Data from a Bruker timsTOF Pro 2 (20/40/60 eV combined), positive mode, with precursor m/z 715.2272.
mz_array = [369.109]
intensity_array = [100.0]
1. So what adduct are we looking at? [2M+Na]+
2. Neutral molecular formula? C17H19ClN4O2
3. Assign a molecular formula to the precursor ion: C34H38Cl2N8NaO4+
